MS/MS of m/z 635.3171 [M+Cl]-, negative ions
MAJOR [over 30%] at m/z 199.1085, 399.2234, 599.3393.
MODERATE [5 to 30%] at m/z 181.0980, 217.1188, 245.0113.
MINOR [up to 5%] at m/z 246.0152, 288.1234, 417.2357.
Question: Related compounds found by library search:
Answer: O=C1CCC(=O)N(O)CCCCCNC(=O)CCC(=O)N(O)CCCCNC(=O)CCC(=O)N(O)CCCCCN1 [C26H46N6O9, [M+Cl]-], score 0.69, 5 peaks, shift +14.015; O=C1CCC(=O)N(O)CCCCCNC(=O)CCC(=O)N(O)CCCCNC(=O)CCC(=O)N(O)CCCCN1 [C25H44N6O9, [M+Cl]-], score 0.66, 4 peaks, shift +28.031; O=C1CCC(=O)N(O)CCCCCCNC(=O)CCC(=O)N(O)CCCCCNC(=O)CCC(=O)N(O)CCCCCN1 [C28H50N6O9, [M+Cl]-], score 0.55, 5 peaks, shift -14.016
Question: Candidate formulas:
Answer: C27H48N6O9 (-1.0 ppm), C31H48N6O4S (+3.2 ppm), C29H50FN4O6P (+4.2 ppm); 148 CHNOPSFCl formulas within 5 ppm
Question: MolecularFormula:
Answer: C27H48N6O9
Question: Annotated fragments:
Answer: 599.3393 C27H47N6O9-
Question: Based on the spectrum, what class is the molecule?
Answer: Macrolactams
Question: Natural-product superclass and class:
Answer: Amino acids and Peptides > Oligopeptides > Cyclic peptides
Question: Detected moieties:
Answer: lactam
Question: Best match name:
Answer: Nocardamine
Question: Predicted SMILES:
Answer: O=C1CCC(=O)N(O)CCCCCNC(=O)CCC(=O)N(O)CCCCCNC(=O)CCC(=O)N(O)CCCCCN1
Question: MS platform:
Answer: Orbitrap ID-X
Question: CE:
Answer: NCE 20%
